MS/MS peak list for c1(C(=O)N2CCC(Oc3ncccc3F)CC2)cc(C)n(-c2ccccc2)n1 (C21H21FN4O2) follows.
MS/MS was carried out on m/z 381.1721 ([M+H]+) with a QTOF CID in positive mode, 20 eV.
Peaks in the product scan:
Major (> 30 %): 268.145 [C16H18N3O+], 185.071 [C11H9N2O+]
Moderate (5–30 %): 214.098 [C12H12N3O+]
Minor (≤ 5 %): 381.171 [C21H22FN4O2+]
CCS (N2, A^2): 194.7
